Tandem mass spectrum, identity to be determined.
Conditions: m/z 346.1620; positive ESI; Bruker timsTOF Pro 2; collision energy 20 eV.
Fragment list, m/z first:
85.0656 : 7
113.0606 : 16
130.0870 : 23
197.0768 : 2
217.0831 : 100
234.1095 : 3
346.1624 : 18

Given [M+H]+, one obtains M = 346.1620 - 1.0073 = 345.1547 Da.
Considering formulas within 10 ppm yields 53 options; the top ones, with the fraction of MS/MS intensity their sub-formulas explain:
C15H19N7O3 -0.6 ppm, 100%
C20H21F2NO2 +2.0 ppm, 100%
C14H23N3O7 +3.3 ppm, 100%
Both C20H21F2NO2 and C15H19N7O3 account for the product ions equally. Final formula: C20H21F2NO2 (+2.0 ppm, RDBE 10).
Candidate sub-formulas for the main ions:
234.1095 C14H14F2N+, loss of C6H8O2
217.0831 C14H11F2+, loss of C6H11NO2
130.0870 C6H12NO2+, loss of C14H10F2
113.0606 C6H9O2+, loss of C14H13F2N
85.0656 C5H9O+, loss of C15H13F2NO
Each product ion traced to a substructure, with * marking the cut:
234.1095 *NC(Cc1cccc(F)c1)c1cccc(F)c1
217.0831 *C(Cc1cccc(F)c1)c1cccc(F)c1
130.0870 *NC(=O)C1CCOCC1
113.0606 *C(=O)C1CCOCC1
Candidate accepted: O=C(NC(Cc1cccc(F)c1)c1cccc(F)c1)C1CCOCC1, C20H21F2NO2.
